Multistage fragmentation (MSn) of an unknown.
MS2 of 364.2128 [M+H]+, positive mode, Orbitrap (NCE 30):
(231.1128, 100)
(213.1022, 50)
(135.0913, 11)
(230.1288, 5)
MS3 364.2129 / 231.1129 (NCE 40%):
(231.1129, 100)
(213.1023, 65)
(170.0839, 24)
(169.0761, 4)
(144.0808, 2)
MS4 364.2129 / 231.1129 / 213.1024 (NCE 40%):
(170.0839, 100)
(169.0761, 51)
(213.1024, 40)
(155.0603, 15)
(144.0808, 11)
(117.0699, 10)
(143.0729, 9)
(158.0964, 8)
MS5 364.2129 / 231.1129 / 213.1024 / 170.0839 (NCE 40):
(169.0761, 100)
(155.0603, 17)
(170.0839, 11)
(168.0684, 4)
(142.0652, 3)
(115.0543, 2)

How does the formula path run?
C21H26N5O+, minus C10H13 gives C11H13N5O+, minus H2O gives C11H11N5+, minus HN3 gives C11H10N2+
- Identify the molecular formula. C21H25N5O
- Resolved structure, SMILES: Cc1cc(C)cc(-n2nc(C(=O)N3CCCCC3c3cn[nH]c3)cc2C)c1
- Title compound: 1-[1-(3,5-dimethylphenyl)-5-methyl-1H-pyrazole-3-carbonyl]-2-(1H-pyrazol-4-yl)piperidine
